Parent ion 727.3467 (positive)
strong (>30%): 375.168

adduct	[2M+Na]+
formula	C21H24N2O3
fragments	375.168 C21H24N2NaO3+
instrument	Bruker timsTOF Pro 2
collision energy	20 eV
ccs	272.3
